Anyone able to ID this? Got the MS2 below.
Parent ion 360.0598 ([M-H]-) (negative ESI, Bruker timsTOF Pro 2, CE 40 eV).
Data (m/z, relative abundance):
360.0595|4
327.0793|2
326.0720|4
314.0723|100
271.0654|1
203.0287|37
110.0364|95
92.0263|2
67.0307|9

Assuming [M-H]-, subtracting the adduct gives 360.0598 + 1.0073 = 361.0671 Da for the neutral.
The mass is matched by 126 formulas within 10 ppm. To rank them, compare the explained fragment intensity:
C13H9F2N9S +0.3 ppm, 100%
C15H12F5N3S -0.4 ppm, 100%
C9H14F3N5O5S +0.8 ppm, 100%
C15H15N5O2S2 +1.0 ppm, 100%
Product-ion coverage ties C15H15N5O2S2 with C13H9F2N9S; formula assigned as C15H15N5O2S2 (+1.0 ppm, RDBE 11).
Interpreting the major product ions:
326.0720 C15H12N5O2S-, loss of hydrogen sulfide (H2S)
314.0723 C14H12N5O2S-, loss of CH2S
203.0287 C10H7N2OS-, loss of C5H7N3OS
110.0364 C4H4N3O-, loss of C11H10N2OS2
67.0307 C3H3N2-, loss of C12H11N3O2S2
Portions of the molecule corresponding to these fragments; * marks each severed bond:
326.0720 *CCc1c(C*)sc2nc(CCn3cc(C(N)=O)cn3)[nH]c(=O)c12
110.0364 *n1cc(C(N)=O)cn1
67.0307 *c1cnn(*)c1
Confirmed: NC(=O)c1cnn(CCc2nc3sc4c(c3c(=O)[nH]2)CCSC4)c1 (C15H15N5O2S2).
